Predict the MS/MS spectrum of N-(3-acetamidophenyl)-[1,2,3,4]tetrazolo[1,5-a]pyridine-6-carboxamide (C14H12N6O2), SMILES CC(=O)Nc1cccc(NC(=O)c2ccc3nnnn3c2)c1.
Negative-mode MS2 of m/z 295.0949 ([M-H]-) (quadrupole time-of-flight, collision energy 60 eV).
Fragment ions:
# major (above 30% of base peak)
91.0308
# moderate (5-30%)
133.0399 [C7H5N2O-],107.0618 [C6H7N2-],89.0144
# minor (below 5%)
90.0348 [C6H4N-],90.0222,117.0447 [C7H5N2-]
